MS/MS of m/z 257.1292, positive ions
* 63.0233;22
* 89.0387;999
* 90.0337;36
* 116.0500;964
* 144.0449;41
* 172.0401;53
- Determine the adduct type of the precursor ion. [M+H]+
- Which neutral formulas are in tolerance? C8H16N8S (+0.2 ppm), C15H16N2O2 (+2.9 ppm), C12H20ClF3 (+5.3 ppm), C7H20N4O4S (+5.5 ppm); 18 CHNOPSFCl formulas within 10 ppm
- Elemental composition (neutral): C15H16N2O2
- Please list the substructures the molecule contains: amide; benzene ring; pyridine; piperidine
- Structure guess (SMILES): O=C(c1cccc2ccc(O)nc12)N1CCCCC1
- Instrument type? Bruker timsTOF Pro 2
- Energy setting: 60 eV
- Collision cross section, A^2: 157.0
